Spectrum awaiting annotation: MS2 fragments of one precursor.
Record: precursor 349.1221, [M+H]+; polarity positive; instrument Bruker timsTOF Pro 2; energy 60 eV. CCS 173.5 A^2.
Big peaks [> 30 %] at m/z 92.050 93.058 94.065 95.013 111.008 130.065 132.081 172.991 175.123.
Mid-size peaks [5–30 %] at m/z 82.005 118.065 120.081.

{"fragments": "172.991 C6H5O4S+; 132.081 C9H10N+; 95.013 C5H3O2+; 94.065 C6H8N+; 93.058 C6H7N+", "formula": "C17H20N2O4S", "smiles": "CS(=O)(=O)c1ccc(C(=O)N2CCC(Cc3cccnc3)CC2)o1"}
